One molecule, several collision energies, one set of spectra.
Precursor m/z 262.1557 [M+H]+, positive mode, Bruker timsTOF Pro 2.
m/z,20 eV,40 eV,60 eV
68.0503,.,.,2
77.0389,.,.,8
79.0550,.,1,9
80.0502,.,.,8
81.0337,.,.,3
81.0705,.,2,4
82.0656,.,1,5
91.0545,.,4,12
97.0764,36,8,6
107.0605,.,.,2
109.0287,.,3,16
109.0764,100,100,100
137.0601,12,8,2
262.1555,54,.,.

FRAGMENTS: 137.0601 C8H9O2+, 109.0764 C6H9N2+, 109.0287 C6H5O2+, 97.0764 C5H9N2+, 91.0545 C7H7+
FORMULA: C14H19N3O2
NAME: N-[(1,5-dimethyl-1H-pyrazol-4-yl)methyl]-3-(propan-2-yl)furan-2-carboxamide
SMILES: Cc1c(CNC(=O)c2occc2C(C)C)cnn1C
